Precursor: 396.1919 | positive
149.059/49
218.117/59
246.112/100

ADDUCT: [M+H]+
CANDIDATE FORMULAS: C22H25N3O4 (+0.3 ppm), C19H29ClF3NO2 (+1.9 ppm), C10H28F2N7O5P (-2.9 ppm), C16H26N7O3P (+2.9 ppm); 44 CHNOPSFCl formulas within 5 ppm
FORMULA: C22H25N3O4
FRAGMENTS: 246.112 C14H16NO3+, 218.117 C13H16NO2+, 149.059 C9H9O2+
SMILES: c1c(NC(=O)C2CCCN2C(=O)c2ccccc2OCC)cccc1C(=O)NC
INSTRUMENT: Orbitrap ID-X
COLLISION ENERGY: 15% (normalized)
